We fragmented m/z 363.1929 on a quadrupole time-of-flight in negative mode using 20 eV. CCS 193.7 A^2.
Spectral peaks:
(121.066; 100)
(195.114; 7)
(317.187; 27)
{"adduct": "[M+HCOO]-", "neutral_mass": "318.1943", "formula": "C18H26N2O3", "neutral_losses": "CH2O2 (formic acid from the adduct) to 317.187", "rdbe": "7", "smiles": "Cc1cc(C)cc(OCCNC(=O)CCNC(=O)C2CC2C)c1"}
